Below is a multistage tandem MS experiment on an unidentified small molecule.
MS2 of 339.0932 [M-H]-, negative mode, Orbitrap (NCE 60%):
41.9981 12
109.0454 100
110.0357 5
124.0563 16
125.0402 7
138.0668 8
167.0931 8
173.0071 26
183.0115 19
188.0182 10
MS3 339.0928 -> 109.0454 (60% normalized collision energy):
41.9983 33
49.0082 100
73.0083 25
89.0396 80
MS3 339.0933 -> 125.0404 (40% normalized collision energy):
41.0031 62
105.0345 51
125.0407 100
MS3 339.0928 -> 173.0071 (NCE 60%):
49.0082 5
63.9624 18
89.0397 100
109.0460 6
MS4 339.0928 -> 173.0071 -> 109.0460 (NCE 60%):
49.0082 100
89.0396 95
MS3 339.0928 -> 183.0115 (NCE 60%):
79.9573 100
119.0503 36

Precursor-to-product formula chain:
C14H16FN4O3S- -(C7H10N4O3S)-> C7H6F-
{"formula": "C14H17FN4O3S", "smiles": "Cc1cc(F)cc(S(=O)(=O)N2CCCC(c3n[nH]c(=O)[nH]3)C2)c1"}
